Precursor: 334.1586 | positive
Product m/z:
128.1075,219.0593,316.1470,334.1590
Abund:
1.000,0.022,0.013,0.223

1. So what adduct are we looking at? [M+H]+
2. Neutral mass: 333.1511
3. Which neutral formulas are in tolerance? C17H23N3O2S (+0.7 ppm), C12H24ClN7S (+3.2 ppm), C14H21F6NO (-4.2 ppm), C10H26ClFN5O2P (+5.0 ppm), C14H25Cl2N5 (+7.9 ppm); 46 CHNOPSFCl formulas within 10 ppm
4. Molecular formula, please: C17H23N3O2S
5. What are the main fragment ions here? 128.1075 C7H14NO+
6. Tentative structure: CN(Cc1nnc(-c2cc3c(s2)CCCC3)o1)CC1CC(O)C1
7. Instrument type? Bruker timsTOF Pro 2
8. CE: 20 eV
9. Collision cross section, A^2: 187.7
